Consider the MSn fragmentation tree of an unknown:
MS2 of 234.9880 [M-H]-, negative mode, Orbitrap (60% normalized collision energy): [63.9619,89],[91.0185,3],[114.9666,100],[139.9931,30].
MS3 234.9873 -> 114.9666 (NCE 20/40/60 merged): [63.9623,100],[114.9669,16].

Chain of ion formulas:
C8H5F2O4S- -(C7H4O2)-> CHF2O2S-
Formula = C8H6F2O4S
Smiles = O=C(O)c1ccc(S(=O)(=O)C(F)F)cc1
